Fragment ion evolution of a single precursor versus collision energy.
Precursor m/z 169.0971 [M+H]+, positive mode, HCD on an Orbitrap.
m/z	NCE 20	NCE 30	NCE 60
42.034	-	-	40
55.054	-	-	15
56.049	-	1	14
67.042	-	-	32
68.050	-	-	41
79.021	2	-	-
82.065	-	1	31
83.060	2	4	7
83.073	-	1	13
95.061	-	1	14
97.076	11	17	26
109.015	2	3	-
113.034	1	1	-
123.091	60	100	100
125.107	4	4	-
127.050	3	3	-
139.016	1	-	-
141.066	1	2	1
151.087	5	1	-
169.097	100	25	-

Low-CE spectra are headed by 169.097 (C8H13N2O2+); high-CE spectra are headed by 123.091 (C7H11N2+).
formula	C8H12N2O2
smiles	Cc1n[nH]c(C)c1C(C)C(=O)O
name	2-(3,5-dimethyl-1H-pyrazol-4-yl)propanoic acid
